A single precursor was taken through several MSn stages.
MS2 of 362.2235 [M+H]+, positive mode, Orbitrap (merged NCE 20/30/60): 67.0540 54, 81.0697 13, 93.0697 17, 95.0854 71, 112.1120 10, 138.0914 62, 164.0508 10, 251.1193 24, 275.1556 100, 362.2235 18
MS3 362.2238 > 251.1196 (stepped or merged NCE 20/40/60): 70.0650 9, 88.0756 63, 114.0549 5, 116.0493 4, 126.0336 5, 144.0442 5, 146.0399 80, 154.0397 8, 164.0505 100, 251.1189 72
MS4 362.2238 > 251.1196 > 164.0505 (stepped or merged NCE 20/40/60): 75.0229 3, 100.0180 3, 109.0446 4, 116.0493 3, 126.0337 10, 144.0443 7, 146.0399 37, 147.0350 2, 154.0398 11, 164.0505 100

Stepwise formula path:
C20H29FN3O2+ -(C7H13N)-> C13H16FN2O2+ -(C4H9NO)-> C9H7FNO+
1. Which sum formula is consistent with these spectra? C20H28FN3O2
2. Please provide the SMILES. C1COCCN1C(CNC(=O)N1CCC(C2CC2)C1)c1ccccc1F
